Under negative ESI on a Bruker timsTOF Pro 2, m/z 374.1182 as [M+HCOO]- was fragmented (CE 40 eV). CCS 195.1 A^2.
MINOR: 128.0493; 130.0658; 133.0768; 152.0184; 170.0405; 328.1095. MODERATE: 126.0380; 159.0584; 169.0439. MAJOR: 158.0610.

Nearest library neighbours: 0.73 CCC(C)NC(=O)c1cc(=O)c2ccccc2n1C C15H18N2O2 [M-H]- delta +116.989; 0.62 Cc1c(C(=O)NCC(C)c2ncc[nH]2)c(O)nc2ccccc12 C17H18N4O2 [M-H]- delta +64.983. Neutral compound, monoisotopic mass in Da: 329.1198. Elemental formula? C17H19N3O2S. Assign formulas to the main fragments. 169.0439 C7H9N2OS-, 158.0610 C10H8NO-, 126.0380 C6H8NS-. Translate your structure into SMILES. Cc1ccsc1CNC(=O)NC1CC(=O)N(c2ccccc2)C1.
